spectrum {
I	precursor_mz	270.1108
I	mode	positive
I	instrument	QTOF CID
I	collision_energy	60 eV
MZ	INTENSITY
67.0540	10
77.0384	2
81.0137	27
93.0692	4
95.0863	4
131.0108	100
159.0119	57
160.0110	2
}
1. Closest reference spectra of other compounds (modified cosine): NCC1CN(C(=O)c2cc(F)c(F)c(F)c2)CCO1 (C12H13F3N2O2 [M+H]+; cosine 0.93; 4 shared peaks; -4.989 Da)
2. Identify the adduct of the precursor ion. [M+H-H2O]+
3. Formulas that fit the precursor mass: C14H16F3NO2 (+2.7 ppm), C9H17ClF3N5 (+5.7 ppm), C7H19FN5O4P (-6.2 ppm); 32 CHNOPSFCl formulas within 10 ppm
4. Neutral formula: C14H16F3NO2
5. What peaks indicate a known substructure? 77.0384 = phenyl
6. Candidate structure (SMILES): O=C(NCC(O)C1CCCC1)c1cc(F)c(F)c(F)c1
